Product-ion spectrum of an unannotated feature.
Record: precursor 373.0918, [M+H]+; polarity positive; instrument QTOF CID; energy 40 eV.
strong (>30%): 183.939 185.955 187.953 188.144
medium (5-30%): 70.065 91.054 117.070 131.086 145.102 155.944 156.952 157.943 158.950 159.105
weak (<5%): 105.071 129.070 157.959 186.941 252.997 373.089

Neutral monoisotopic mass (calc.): 372.0837. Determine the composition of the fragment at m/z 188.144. C13H18N+. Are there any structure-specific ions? 91.054 = benzyl/tropylium; 70.065 = pyrrolinium (proline/pyrrolidine immonium). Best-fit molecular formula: C19H21BrN2O. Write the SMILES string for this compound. CCC(c1ccccc1)C1CCCN1C(=O)c1cncc(Br)c1. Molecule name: 3-bromo-5-[2-(1-phenylpropyl)pyrrolidine-1-carbonyl]pyridine.
